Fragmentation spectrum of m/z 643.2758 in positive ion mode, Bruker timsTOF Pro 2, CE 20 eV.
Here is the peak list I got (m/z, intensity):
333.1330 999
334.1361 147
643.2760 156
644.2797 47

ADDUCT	[2M+Na]+
NEUTRAL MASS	310.1430
FORMULA	C17H18N4O2
FRAGMENTS	333.1330 C17H18N4NaO2+
